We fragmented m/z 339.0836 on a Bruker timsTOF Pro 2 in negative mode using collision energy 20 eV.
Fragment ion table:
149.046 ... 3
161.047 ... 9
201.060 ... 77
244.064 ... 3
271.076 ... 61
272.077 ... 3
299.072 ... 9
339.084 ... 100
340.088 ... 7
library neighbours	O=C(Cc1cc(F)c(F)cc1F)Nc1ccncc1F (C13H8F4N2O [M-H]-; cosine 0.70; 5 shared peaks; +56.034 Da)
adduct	[M-H]-
formula	C15H15ClF2N4O
smiles	Cn1ncc(NC(=O)N2CC(c3ccc(Cl)cc3)C2)c1C(F)F
